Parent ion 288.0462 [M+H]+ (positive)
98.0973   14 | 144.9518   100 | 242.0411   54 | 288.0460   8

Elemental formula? C12H14ClNO3S. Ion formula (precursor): C12H15ClNO3S+. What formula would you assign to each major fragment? 242.0411 C11H13ClNOS+, 144.9518 C5H2ClOS+, 98.0973 C6H12N+. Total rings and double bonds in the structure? 6. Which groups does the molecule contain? carboxylic acid; amide; piperidine; thiophene; aryl chloride. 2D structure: CC1CCC(C(=O)O)N(C(=O)c2sccc2Cl)C1. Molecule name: 1-(3-chlorothiophene-2-carbonyl)-5-methylpiperidine-2-carboxylic acid. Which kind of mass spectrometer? Bruker timsTOF Pro 2. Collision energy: 20 eV. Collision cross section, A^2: 157.2.
